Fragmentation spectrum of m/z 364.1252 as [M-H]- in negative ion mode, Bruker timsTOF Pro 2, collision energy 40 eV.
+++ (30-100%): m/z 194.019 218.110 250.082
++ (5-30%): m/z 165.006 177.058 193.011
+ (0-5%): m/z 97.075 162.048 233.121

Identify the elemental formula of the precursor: C16H19FN5O2S-
Proposed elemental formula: C16H20FN5O2S
DBE: 9
Any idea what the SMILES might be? CNC(=O)NC(=O)CSc1nnc(-c2ccccc2F)n1CC(C)C
